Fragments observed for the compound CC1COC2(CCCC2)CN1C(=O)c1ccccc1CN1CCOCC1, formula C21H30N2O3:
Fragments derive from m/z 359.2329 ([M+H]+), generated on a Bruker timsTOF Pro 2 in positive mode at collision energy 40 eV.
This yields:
m/z 272.165 [52%] <C17H22NO2+> / 214.123 [2%] <C14H16NO+> / 204.103 [100%] <C12H14NO2+> / 186.092 [4%] <C12H12NO+> / 174.092 [9%] <C11H12NO+> / 160.076 [9%] <C10H10NO+> / 146.061 [6%] <C9H8NO+> / 134.061 [9%] <C8H8NO+> / 119.050 [23%] <C8H7O+> / 91.055 [4%] <C7H7+>.
